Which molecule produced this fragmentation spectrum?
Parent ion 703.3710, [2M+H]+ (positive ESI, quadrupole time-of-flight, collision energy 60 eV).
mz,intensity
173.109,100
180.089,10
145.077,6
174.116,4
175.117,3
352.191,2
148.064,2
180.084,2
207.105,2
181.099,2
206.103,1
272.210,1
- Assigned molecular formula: C18H21N7O
- Structure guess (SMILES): c12ccccc1n(CC)c(C(C)Nc1cc(COC)nc3ncnn13)n2
